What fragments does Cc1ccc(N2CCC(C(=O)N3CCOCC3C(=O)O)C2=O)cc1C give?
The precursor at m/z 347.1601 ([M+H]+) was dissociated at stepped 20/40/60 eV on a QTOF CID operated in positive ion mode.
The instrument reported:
tall (>30%): 188.108 [C12H14NO+] 216.103 [C13H14NO2+] 301.155 [C17H21N2O3+] | medium (5-30%): 86.060 [C4H8NO+] 105.070 [C8H9+] 132.081 [C9H10N+] 144.081 [C10H10N+] 145.090 [C10H11N+] 146.061 [C9H8NO+] 160.113 [C11H14N+] 329.150 [C18H21N2O4+] 347.160 [C18H23N2O5+] | short (<5%): 132.066 [C5H10NO3+] 134.097 [C9H12N+] 160.076 [C10H10NO+] 234.113
Collision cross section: 184.8
